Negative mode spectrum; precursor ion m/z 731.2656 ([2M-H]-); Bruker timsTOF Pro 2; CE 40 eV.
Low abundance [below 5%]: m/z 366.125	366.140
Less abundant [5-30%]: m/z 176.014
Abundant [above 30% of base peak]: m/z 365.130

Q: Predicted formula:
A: C16H22N4O4S
Q: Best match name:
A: 3-[3-(methanesulfonylmethyl)-1,2,4-oxadiazol-5-yl]-1-[2-(2,4,6-trimethylphenyl)ethyl]urea
Q: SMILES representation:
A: Cc1cc(C)c(CCNC(=O)Nc2nc(CS(C)(=O)=O)no2)c(C)c1
